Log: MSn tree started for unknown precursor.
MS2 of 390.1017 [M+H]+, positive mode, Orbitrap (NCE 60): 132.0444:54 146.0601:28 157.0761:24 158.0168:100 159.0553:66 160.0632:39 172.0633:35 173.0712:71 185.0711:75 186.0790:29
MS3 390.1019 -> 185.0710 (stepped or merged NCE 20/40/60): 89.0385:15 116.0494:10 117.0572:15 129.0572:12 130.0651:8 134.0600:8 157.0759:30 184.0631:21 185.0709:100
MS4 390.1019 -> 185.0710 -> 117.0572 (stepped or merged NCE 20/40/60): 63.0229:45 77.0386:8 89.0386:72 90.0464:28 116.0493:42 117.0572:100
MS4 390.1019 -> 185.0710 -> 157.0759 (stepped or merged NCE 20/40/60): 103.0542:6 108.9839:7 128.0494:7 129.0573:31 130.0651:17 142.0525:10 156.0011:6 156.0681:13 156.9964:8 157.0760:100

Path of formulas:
C19H18ClFN3O3+ -(C8H9ClFNO2)-> C11H9N2O+ -(C3H2NO)-> C8H7N+
C19H18ClFN3O3+ -(C8H9ClFNO2)-> C11H9N2O+ -(CO)-> C10H9N2+
Formula: C19H17ClFN3O3
Smiles: COCc1nc2cc(NC3CCN(c4ccc(F)c(Cl)c4)C3=O)ccc2o1
